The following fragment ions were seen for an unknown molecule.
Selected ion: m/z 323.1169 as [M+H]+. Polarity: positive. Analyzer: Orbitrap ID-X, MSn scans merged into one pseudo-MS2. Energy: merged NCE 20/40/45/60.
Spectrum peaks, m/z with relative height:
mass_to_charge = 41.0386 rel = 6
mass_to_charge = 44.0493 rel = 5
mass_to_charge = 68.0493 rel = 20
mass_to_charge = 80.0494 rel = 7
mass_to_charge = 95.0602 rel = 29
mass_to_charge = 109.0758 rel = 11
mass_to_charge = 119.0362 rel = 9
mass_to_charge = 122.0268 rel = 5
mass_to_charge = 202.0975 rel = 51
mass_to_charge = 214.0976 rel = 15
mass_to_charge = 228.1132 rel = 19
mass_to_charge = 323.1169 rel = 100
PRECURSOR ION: C14H19N4O3S+
FRAGMENTS: 228.1132 C13H14N3O+, 214.0976 C12H12N3O+, 202.0975 C11H12N3O+, 122.0268 C3H8NO2S+, 44.0493 C2H6N+, 41.0386 C3H5+
FORMULA: C14H18N4O3S
RDBE: 8
GROUPS: sulfonamide, benzene ring
SMILES: CS(=O)(=O)NCCn1nc(C2CC2)n(-c2ccccc2)c1=O
